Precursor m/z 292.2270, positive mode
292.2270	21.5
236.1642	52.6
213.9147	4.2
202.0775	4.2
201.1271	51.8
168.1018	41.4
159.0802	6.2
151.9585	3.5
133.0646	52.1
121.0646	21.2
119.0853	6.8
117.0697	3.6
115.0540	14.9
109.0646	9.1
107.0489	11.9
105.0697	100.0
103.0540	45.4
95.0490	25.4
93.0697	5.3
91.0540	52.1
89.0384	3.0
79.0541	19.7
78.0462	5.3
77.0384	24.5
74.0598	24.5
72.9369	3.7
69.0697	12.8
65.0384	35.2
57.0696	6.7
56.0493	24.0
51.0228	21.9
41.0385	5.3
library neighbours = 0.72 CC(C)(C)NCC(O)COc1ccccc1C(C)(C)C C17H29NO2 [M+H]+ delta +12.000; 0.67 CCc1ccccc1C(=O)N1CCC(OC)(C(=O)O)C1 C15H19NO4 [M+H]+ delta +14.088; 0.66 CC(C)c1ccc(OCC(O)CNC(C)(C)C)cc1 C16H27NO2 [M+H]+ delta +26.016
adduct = [M+H]+
candidate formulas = C18H29NO2 (-0.4 ppm), C11H29N7S (-2.7 ppm), C15H30FNO3 (-4.3 ppm); 5 CHNOPSFCl formulas within 5 ppm
formula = C18H29NO2
fragments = 236.1642 C14H22NO2+; 201.1271 C14H17O+; 168.1018 C9H14NO2+; 133.0646 C9H9O+; 105.0697 C8H9+; 103.0540 C8H7+; 91.0540 C7H7+; 65.0384 C5H5+
neutral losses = C4H8 (butene) to 236.1642
class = Benzenoids > Phenol ethers
smiles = CC(C)(C)NCC(O)COc1ccccc1C1CCCC1
name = penbutolol
instrument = Orbitrap ID-X, MSn scans merged into one pseudo-MS2
collision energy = NCE 20/30/40/60 merged
